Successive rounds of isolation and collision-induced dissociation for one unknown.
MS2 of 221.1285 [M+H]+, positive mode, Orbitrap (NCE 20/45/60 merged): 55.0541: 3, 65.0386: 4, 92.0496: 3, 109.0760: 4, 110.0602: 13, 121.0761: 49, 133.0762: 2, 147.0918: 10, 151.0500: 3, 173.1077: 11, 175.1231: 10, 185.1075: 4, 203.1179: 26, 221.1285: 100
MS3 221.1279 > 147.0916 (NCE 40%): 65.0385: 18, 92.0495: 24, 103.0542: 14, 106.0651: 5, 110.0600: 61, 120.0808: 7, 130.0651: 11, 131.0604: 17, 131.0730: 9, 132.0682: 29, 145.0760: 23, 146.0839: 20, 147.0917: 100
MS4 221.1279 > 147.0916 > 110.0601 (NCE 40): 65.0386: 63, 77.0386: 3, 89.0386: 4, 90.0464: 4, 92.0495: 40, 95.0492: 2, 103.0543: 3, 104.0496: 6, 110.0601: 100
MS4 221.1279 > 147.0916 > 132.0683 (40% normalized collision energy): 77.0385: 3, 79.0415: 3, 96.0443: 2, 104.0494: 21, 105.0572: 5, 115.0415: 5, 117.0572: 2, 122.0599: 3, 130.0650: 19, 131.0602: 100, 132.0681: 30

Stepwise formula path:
C12H17N2O2+ -(C3H6O2)-> C9H11N2+ -(CH3)-> C8H8N2+
{"formula": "C12H16N2O2", "smiles": "Cc1ccc(N2CCC(C(=O)O)CC2)nc1", "name": "1-(5-methylpyridin-2-yl)piperidine-4-carboxylic acid"}
